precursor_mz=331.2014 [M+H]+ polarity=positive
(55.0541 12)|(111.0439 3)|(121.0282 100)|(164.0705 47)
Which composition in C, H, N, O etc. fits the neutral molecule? C19H26N2O3
Q: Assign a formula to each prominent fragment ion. 164.0705 C9H10NO2+, 121.0282 C7H5O2+, 55.0541 C4H7+
Which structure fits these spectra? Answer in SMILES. C1(CC(C)C)C(=O)NCCN1C(=O)c1ccc(OCC2CC2)cc1
Which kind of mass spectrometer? Orbitrap ID-X
Energy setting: 60% (normalized)
